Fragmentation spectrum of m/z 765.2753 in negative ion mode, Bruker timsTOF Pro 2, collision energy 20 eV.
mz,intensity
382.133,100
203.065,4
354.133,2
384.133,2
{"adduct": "[2M-H]-", "formula": "C19H21N5O2S", "fragments": "203.065 C11H11N2S-", "rdbe": "12", "smiles": "Cc1ccc(-c2csc(NC(=O)c3cn(CC4(C)COC4)nn3)n2)c(C)c1"}
